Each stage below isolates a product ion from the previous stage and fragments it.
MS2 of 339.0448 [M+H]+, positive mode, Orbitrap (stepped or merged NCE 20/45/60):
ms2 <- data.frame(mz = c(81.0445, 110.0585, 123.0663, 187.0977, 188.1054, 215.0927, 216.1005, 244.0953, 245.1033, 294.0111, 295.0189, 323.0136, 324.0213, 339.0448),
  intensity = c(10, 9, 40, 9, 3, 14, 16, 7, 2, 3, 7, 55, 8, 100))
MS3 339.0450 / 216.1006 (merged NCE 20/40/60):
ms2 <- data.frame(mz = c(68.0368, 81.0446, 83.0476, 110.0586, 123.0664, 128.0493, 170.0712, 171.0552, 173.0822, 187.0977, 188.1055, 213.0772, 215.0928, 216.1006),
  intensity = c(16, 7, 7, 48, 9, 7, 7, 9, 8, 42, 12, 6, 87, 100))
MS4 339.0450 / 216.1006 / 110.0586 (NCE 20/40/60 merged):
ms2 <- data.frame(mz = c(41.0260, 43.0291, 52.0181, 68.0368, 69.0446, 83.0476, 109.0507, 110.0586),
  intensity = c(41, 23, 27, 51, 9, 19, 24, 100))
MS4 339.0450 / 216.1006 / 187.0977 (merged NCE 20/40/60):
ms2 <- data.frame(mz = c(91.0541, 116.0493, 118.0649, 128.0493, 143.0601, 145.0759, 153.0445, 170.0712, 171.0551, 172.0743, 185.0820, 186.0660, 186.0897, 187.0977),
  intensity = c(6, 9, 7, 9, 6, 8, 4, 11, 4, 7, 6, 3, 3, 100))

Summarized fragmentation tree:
C13H16BrN4O2+, minus C2H4BrO gives C11H12N4O+, minus C7H6O gives C4H6N4+
C13H16BrN4O2+, minus C2H4BrO gives C11H12N4O+, minus CHO gives C10H11N4+
Assigned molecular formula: C13H15BrN4O2. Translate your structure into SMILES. COc1cc(Cc2cnc(N)nc2N)cc(Br)c1OC.
